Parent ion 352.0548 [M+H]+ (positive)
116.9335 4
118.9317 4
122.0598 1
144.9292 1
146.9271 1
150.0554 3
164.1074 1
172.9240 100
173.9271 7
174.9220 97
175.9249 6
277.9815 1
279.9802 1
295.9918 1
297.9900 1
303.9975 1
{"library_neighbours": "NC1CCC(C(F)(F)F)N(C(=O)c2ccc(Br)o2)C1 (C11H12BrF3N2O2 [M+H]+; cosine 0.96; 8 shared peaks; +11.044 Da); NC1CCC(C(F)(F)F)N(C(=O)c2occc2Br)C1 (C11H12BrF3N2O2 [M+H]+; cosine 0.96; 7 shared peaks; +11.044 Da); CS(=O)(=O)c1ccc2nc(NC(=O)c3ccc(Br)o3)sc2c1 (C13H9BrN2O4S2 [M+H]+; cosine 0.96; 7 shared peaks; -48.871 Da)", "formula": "C16H18BrNO3", "precursor_ion": "C16H19BrNO3+", "smiles": "COc1ccc(C(C)(C)C)cc1NC(=O)c1ccc(Br)o1", "instrument": "Bruker timsTOF Pro 2", "collision_energy": "40 eV", "ccs": "176.9"}
